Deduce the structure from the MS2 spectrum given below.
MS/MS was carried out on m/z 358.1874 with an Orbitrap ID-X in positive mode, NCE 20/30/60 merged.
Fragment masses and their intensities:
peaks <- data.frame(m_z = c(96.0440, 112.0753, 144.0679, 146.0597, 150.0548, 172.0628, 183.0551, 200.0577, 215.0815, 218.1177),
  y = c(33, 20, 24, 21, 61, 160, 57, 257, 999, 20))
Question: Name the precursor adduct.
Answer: [M+H]+
Question: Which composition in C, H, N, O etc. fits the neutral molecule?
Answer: C18H23N5O3
Question: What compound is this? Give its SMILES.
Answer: COc1ccccc1-n1ncc(C(=O)N2CCN(CC(N)=O)CC2)c1C
